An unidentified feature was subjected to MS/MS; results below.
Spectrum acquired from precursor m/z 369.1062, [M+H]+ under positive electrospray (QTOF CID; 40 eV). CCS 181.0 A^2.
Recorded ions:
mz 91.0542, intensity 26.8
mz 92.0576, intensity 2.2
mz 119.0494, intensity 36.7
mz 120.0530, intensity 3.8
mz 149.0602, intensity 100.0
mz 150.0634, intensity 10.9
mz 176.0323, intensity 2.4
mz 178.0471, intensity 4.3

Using [M+H]+, the arithmetic 369.1062 - 1.0073 gives 368.0989 Da for M.
Note: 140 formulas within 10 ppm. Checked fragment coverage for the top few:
C12H13FN8O5 -1.0 ppm, 100%
C17H15F3N2O4 +1.4 ppm, 100%
C15H12N8O4 +2.1 ppm, 100%
Peak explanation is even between C17H15F3N2O4 and C15H12N8O4. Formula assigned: C17H15F3N2O4 (+1.4 ppm, RDBE 10).
Assign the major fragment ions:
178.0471 C7H7F3NO+, loss of C10H9NO3
149.0602 C9H9O2+, loss of C8H7F3N2O2
119.0494 C8H7O+, loss of C9H9F3N2O3
91.0542 C7H7+, loss of C10H9F3N2O4; benzyl/tropylium
Structural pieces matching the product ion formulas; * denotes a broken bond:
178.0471 *Nc1ccc(OC(F)(F)F)cc1
149.0602 *CCc1ccc2c(c1)OCO2
ID: O=C(NCCc1ccc2c(c1)OCO2)Nc1ccc(OC(F)(F)F)cc1  FORMULA: C17H15F3N2O4
